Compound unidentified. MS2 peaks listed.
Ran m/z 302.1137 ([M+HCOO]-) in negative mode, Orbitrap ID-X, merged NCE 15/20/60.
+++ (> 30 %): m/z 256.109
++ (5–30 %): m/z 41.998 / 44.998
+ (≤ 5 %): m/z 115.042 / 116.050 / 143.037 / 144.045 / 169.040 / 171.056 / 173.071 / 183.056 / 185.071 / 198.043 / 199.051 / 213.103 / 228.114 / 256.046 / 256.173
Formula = C14H15N3O2
Smiles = O=C1CN(C(=O)c2ccc3cc[nH]c3c2)CCCN1
